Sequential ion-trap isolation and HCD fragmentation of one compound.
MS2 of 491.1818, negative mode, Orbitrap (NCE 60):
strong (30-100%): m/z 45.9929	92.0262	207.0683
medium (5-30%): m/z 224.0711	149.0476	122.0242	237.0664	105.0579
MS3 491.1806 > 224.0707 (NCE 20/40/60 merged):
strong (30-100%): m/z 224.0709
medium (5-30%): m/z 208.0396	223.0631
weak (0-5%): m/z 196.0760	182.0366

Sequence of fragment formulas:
C27H27N2O7- -(C13H17NO5)-> C14H10NO2-
{"adduct": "[M-H]-", "formula": "C27H28N2O7", "class": "Pyridines and derivatives / Hydropyridines", "smiles": "COCCOC(=O)C1=C(C)NC(C)=C(C(=O)OCC=Cc2ccccc2)C1c1cccc([N+](=O)[O-])c1", "name": "cilnidipine"}
